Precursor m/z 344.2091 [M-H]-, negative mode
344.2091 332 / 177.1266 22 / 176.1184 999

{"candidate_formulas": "C18H27N5O2 (-0.3 ppm), C18H35NOS2 (+1.1 ppm), C18H32FNO2S (+7.5 ppm); 16 CHNOPSFCl formulas within 10 ppm", "formula": "C18H27N5O2", "fragments": "176.1184 C10H14N3-", "rdbe": "8", "smiles": "O=C(NCCCN1CCCC1=O)Nc1ccc(N2CCCCC2)nc1", "name": "3-[3-(2-oxopyrrolidin-1-yl)propyl]-1-[6-(piperidin-1-yl)pyridin-3-yl]urea", "instrument": "Bruker timsTOF Pro 2", "collision_energy": "20 eV", "ccs": "195.8"}
